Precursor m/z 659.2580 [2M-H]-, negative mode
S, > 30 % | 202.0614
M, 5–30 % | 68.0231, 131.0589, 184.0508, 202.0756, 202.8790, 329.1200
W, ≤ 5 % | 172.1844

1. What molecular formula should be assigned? C16H18N4O4
2. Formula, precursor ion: C32H35N8O8-
3. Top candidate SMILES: O=C(O)CC1CN(C(=O)c2ccccc2Cn2cncn2)CCO1
4. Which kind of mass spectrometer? Bruker timsTOF Pro 2
5. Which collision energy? 60 eV
6. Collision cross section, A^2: 252.4
